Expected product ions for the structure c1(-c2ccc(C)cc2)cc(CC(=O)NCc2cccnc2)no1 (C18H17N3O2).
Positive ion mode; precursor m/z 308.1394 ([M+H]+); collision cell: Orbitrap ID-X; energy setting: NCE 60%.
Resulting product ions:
30-100%:
92.0491 [C6H6N+]
5-30%:
65.0383 / 80.0491 [C5H6N+] / 109.0757 [C6H9N2+] / 117.0696 / 119.0488 / 135.0550 [C7H7N2O+] / 144.0806 [C10H10N+]
0-5%:
91.0541 [C7H7+] / 93.0569 [C6H7N+] / 110.0596 / 115.0539 / 143.0723 [C10H9N+]
